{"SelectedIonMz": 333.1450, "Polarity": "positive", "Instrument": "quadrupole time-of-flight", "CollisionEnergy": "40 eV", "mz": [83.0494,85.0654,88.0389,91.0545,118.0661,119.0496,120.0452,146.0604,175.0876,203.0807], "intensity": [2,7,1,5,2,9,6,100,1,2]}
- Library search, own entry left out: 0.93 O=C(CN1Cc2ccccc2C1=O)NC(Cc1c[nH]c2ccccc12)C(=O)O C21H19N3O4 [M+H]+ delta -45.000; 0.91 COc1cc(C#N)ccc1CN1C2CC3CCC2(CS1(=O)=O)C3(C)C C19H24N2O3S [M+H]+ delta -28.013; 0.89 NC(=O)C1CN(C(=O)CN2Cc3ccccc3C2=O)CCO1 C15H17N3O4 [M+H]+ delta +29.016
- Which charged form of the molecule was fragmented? [M+H]+
- From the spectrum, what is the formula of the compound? C17H20N2O5
- Composition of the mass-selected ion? C17H21N2O5+
- Fragment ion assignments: 146.0604 C9H8NO+; 120.0452 C7H6NO+; 119.0496 C8H7O+; 91.0545 C7H7+; 85.0654 C5H9O+
- Assigned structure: CC(Oc1ccccc1C#N)C(=O)N(CC(=O)O)C1CCOCC1
